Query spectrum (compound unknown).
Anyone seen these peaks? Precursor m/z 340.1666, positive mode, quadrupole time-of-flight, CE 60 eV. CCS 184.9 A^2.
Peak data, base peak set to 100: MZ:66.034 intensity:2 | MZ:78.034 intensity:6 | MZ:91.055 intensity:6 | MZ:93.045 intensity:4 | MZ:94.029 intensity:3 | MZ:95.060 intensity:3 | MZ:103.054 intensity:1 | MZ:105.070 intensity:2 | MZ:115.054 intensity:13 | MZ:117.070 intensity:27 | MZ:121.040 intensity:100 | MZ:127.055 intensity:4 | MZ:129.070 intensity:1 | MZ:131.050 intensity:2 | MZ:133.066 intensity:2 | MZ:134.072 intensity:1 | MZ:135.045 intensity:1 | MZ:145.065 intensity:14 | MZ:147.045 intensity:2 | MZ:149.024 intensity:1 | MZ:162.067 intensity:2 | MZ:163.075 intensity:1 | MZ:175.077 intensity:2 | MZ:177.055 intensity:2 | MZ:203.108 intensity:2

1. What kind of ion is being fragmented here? [M+H]+
2. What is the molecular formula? C19H21N3O3
3. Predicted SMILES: O=C(Nc1cccnc1)N1CCCC1c1ccc2c(c1)OCCCO2
